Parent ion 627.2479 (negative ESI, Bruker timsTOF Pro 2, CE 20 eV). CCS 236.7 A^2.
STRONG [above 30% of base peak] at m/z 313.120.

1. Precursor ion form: [2M-H]-
2. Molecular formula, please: C17H18N2O4
3. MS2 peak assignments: 313.120 C17H17N2O4-
